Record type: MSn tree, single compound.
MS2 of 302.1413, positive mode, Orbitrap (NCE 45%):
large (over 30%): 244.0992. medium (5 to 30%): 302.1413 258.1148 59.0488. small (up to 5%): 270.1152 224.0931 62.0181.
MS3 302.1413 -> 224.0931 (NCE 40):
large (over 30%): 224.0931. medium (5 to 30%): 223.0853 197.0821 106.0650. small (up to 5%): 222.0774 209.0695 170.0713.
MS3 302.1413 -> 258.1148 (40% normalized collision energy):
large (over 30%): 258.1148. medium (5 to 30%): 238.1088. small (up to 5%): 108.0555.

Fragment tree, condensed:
C15H17FN5O+ -(C3H7FO)-> C12H10N5+
C15H17FN5O+ -(C2H4O)-> C13H13FN5+
{"adduct": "[M+H]+", "formula": "C15H16FN5O", "smiles": "COCCn1cnc2c(Nc3cc(F)ccc3C)ncnc21"}
